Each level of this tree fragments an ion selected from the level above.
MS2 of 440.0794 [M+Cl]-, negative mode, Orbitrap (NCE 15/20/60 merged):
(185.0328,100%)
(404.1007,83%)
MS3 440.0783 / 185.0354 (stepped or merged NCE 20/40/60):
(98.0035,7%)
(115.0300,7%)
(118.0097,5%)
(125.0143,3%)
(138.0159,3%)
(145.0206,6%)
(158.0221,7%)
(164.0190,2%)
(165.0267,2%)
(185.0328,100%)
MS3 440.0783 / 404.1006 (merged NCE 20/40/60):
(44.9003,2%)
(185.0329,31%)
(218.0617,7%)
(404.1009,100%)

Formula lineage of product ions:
C20H15ClF4N3O2-, minus C10H10ClF4N gives C10H5N2O2-
C20H15ClF4N3O2-, minus ClH gives C20H14F4N3O2-
Formula: C20H15F4N3O2
Smiles: CC(O)(Cn1ccc2cc(F)ccc21)C(=O)Nc1ccc(C#N)c(C(F)(F)F)c1
Name: (R)-UT-155
